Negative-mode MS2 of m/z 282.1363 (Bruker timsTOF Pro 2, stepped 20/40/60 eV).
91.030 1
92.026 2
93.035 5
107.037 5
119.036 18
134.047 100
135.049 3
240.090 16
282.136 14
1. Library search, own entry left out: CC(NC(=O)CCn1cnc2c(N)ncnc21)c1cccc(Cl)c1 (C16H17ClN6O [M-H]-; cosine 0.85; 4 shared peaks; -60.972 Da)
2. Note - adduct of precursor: [M-H]-
3. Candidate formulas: C15H17N5O (+0.9 ppm), C15H25NS2 (+2.6 ppm), C14H21NO5 (+5.7 ppm), C12H23F2NO2S (+6.4 ppm), C8H22N5O4P (+9.3 ppm); 17 CHNOPSFCl formulas within 10 ppm
4. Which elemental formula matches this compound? C15H17N5O
5. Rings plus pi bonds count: 10
6. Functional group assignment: benzene ring
7. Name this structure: N-{[2-(propan-2-yloxy)phenyl]methyl}-[1,2,4]triazolo[4,3-b]pyridazin-6-amine
8. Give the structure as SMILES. CC(C)Oc1ccccc1CNc1ccc2nncn2n1
